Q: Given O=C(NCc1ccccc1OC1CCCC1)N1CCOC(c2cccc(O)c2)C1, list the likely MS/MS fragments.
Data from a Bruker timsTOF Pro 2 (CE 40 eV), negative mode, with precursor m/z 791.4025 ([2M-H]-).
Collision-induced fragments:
178.0883 28%
204.0696 48%
327.1335 39%
327.1392 40%
395.1975 100%
CCS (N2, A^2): 268.9
